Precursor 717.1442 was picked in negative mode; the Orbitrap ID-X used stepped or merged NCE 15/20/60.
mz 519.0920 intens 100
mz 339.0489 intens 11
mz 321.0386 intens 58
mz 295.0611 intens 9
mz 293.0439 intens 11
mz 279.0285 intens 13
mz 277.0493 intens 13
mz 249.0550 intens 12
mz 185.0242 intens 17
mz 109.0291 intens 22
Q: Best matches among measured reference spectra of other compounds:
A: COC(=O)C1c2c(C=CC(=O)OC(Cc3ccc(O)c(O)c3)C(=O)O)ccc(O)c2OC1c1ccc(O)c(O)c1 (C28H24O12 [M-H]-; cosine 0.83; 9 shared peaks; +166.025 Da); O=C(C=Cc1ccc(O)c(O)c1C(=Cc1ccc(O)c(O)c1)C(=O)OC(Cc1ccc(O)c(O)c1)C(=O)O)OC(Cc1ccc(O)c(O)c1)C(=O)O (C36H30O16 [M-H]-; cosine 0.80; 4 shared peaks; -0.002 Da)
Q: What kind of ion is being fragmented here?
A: [M-H]-
Q: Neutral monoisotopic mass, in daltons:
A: 718.1534
Q: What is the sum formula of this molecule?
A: C36H30O16
Q: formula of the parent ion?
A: C36H29O16-
Q: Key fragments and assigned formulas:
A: 519.0920 C27H19O11-; 321.0386 C18H9O6-; 109.0291 C6H5O2-
Q: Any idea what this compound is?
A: Salvianolic acid B
Q: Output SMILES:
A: c1(O)cc(CC(OC(=O)C2c3c(C=CC(=O)OC(Cc4ccc(O)c(O)c4)C(=O)O)ccc(O)c3OC2c2ccc(O)c(O)c2)C(=O)O)ccc1O
Q: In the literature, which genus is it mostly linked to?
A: Salvia
